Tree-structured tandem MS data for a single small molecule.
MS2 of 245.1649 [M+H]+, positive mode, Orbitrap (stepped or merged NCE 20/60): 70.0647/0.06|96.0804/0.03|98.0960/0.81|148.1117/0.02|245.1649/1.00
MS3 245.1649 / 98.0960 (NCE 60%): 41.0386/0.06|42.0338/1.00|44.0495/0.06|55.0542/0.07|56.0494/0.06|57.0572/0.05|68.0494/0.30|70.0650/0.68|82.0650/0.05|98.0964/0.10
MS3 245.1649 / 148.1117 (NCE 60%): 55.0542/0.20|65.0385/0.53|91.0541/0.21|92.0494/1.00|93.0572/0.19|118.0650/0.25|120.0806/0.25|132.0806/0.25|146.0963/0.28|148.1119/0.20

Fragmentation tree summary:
C15H21N2O+, minus C9H9NO gives C6H12N+
C15H21N2O+, minus C5H7NO gives C10H14N+
1. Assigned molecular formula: C15H20N2O
2. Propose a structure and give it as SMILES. O=c1cccc2n1CC1CC2CN2CCCCC12
